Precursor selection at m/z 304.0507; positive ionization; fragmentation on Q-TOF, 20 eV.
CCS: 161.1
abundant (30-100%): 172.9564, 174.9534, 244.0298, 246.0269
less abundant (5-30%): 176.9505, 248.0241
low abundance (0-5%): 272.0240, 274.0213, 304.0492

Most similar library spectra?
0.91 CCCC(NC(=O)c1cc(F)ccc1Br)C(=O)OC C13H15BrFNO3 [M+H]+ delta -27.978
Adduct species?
[M+H]+
Neutral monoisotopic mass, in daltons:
303.0429
MolecularFormula:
C13H15Cl2NO3
What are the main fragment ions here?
272.0240 C12H12Cl2NO2+; 244.0298 C11H12Cl2NO+; 172.9564 C7H3Cl2O+
Any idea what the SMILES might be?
COC(=O)C(NC(=O)c1ccc(Cl)cc1Cl)C(C)C
